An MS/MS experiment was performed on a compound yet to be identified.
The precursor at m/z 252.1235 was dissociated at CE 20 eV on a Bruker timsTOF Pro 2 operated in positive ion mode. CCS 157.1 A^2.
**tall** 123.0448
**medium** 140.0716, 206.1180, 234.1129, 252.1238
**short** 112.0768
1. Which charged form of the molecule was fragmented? [M+H]+
2. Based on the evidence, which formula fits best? C13H17NO4
3. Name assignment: 3-(5-ethylfuran-2-amido)cyclopentane-1-carboxylic acid
4. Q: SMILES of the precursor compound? CCc1ccc(C(=O)NC2CCC(C(=O)O)C2)o1
